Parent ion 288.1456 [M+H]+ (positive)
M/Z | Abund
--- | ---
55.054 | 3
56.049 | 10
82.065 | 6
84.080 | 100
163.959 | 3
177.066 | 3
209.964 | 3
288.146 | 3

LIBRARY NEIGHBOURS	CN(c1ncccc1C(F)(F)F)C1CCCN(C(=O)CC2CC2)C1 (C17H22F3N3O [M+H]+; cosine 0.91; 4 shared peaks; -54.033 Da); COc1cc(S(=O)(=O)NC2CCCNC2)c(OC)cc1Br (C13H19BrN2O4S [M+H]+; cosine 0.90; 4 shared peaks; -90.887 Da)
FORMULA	C14H17N5O2
FRAGMENTS	84.080 C5H10N+; 82.065 C5H8N+; 56.049 C3H6N+
DIAGNOSTIC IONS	84.080 = tetrahydropyridinium (piperidine type)
SMILES	O=C(Nc1ccccc1O)c1cn(C2CCNCC2)nn1
NAME	N-(2-hydroxyphenyl)-1-(piperidin-4-yl)-1H-1,2,3-triazole-4-carboxamide
INSTRUMENT	Orbitrap ID-X
COLLISION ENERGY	NCE 20%
